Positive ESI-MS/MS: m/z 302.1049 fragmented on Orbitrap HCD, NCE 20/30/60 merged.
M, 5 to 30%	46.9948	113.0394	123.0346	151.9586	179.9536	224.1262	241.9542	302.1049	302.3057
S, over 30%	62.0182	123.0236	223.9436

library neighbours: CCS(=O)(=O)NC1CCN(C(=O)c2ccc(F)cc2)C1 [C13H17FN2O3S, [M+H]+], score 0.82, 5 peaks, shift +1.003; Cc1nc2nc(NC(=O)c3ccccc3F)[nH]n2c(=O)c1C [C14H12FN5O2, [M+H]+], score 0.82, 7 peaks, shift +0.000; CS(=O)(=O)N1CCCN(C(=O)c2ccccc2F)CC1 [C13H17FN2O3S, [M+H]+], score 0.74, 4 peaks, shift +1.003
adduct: [M+H]+
neutral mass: 301.0975
candidate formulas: C14H12FN5O2 (+0.4 ppm), C9H15F4N5S (-2.7 ppm), C9H12F5N5O (+4.7 ppm); 16 CHNOPSFCl formulas within 5 ppm
formula: C14H12FN5O2
precursor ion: C14H13FN5O2+
groups: amide; benzene ring; pyrazole; aryl fluoride
smiles: Cc1cc(-c2nnc(NC(=O)c3ccc(F)cc3)o2)n(C)n1
